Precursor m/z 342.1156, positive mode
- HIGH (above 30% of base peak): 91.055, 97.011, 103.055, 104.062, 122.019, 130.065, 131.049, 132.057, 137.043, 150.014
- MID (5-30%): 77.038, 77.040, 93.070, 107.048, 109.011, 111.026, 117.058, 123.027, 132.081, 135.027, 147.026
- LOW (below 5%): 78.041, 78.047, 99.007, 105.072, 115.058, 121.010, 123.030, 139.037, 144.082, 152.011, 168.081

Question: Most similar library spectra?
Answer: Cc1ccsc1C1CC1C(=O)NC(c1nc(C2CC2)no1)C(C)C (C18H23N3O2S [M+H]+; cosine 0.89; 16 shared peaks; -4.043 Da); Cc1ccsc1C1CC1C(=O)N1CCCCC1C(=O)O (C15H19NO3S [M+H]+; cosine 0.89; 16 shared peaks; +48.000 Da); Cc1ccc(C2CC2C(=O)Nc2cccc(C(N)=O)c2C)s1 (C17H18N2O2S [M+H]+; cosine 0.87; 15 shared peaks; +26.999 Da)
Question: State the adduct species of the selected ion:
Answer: [M+H]+
Question: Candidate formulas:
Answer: C19H19NO3S (-0.7 ppm), C10H21FN5O3PS (-1.0 ppm), C7H19F4N7S2 (+1.1 ppm), C11H18ClF2N5O3 (+5.0 ppm), C9H20FN7O2S2 (-6.1 ppm); 69 CHNOPSFCl formulas within 10 ppm
Question: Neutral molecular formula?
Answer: C19H19NO3S
Question: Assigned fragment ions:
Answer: 150.014 C8H6OS+, 137.043 C8H9S+, 131.049 C9H7O+, 130.065 C9H8N+, 122.019 C7H6S+, 103.055 C8H7+, 97.011 C5H5S+, 91.055 C7H7+
Question: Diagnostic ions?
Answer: 91.055 = benzyl/tropylium
Question: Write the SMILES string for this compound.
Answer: Cc1ccsc1C1CC1C(=O)N1Cc2ccccc2CC1C(=O)O
Question: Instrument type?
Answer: Bruker timsTOF Pro 2
Question: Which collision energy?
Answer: 60 eV
Question: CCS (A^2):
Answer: 177.2
